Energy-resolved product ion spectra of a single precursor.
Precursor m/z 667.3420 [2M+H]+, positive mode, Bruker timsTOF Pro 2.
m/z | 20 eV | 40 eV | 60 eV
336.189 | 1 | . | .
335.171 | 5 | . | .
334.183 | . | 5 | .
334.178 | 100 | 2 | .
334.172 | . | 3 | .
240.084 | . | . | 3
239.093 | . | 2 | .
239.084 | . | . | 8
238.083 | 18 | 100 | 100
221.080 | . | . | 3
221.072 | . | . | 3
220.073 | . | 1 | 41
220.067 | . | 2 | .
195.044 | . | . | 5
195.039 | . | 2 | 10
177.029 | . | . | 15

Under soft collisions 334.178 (C17H24N3O4+) leads; under hard collisions 238.083 (C10H12N3O4+) leads.
1. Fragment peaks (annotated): 334.178 C17H24N3O4+; 238.083 C10H12N3O4+; 220.073 C10H10N3O3+; 177.029 C8H5N2O3+
2. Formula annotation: C17H23N3O4
3. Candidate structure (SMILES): CC1CCCCC1OCCNC(=O)Cn1c(=O)oc2cccnc21
